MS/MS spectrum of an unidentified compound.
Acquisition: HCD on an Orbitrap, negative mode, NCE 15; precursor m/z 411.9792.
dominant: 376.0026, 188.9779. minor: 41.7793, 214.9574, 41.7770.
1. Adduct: [M+Cl]-
2. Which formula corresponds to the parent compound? C15H11ClF3NO3S
3. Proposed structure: c1cc(Cl)ccc1S(=O)(=O)CC(=O)Nc1ccc(C(F)(F)F)cc1
